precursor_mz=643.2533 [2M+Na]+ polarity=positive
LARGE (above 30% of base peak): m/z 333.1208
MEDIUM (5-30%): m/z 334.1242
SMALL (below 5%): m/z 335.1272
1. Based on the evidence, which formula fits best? C18H18N2O3
2. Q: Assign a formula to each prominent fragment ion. 333.1208 C18H18N2NaO3+
3. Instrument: Bruker timsTOF Pro 2
4. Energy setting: 20 eV
5. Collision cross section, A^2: 239.9
